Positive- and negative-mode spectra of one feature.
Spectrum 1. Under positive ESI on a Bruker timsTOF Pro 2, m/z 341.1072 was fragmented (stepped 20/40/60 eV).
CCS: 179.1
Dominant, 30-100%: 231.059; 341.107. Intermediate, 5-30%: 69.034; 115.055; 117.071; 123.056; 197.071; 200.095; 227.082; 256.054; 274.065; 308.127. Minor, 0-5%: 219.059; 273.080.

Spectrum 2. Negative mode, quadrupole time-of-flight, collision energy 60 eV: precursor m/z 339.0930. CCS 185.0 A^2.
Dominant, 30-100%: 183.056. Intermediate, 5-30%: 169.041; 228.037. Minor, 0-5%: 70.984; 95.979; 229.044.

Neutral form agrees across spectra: 340.0999 from 341.1072 as [M+H]+, 340.1003 from 339.0930 as [M-H]-.
formula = C17H16N4O2S
fragments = from the [M+H]+ precursor, 273.080 C13H13N4OS+, 231.059 C12H11N2OS+, 219.059 C11H11N2OS+, 123.056 C6H7N2O+
smiles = Cc1c(-c2ccccc2)[nH]c(SCc2nnc(C3CC3)o2)nc1=O
